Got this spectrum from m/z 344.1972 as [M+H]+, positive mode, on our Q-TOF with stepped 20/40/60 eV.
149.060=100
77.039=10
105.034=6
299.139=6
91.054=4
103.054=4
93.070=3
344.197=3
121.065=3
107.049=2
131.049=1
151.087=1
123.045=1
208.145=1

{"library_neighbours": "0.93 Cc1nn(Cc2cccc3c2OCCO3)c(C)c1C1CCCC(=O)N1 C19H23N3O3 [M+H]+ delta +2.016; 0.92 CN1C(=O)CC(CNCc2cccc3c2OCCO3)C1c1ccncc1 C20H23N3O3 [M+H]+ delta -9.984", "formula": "C19H25N3O3", "diagnostic_ions": "91.054 = benzyl/tropylium; 77.039 = phenyl", "groups": "amide, benzene ring, pyrazole", "name": "N-[(2,3-dihydro-1,4-benzodioxin-5-yl)methyl]-N-ethyl-1-methyl-5-(propan-2-yl)-1H-pyrazole-3-carboxamide", "smiles": "C1COc2c(CN(CC)C(=O)c3cc(C(C)C)n(C)n3)cccc2O1"}
